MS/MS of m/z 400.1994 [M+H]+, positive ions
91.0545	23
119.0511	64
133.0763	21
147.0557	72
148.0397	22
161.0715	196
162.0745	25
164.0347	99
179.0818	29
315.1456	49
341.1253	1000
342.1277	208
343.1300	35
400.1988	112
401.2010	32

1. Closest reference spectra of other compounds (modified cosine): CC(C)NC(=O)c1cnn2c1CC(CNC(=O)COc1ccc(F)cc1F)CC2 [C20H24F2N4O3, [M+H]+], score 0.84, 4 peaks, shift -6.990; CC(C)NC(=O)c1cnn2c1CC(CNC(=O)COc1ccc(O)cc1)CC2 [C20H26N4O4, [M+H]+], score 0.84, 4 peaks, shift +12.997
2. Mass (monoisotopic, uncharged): 399.1907
3. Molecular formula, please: C20H25N5O4
4. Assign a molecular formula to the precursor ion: C20H26N5O4+
5. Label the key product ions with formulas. 341.1253 C17H17N4O4+; 164.0347 C8H6NO3+; 161.0715 C9H9N2O+
6. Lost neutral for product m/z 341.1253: C3H9N
7. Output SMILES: Cc1cccc(C(=O)NCC2CCn3ncc(C(=O)NC(C)C)c3C2)c1[N+](=O)[O-]
8. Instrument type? Bruker timsTOF Pro 2
9. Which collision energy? 20/40/60 eV combined
10. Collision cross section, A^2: 193.8
